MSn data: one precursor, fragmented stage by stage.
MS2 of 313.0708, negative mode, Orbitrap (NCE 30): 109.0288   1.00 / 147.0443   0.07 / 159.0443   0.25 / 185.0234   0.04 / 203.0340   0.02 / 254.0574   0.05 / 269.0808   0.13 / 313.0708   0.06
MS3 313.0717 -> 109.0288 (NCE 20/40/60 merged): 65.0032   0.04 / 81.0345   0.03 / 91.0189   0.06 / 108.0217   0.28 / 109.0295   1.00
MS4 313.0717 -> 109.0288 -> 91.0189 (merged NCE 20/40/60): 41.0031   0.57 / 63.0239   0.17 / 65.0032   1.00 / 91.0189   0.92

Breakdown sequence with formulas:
C17H13O6- -(C11H8O4)-> C6H5O2- -(H2O)-> C6H3O-
Which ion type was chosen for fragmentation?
[M-H]-
Composition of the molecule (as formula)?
C17H14O6
Chemical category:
Phenylpropanoids and polyketides > Stilbenes
Connectivity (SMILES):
O=C(O)C=Cc1ccc(O)c(O)c1C=Cc1ccc(O)c(O)c1
Proper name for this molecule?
salvianolic acid F
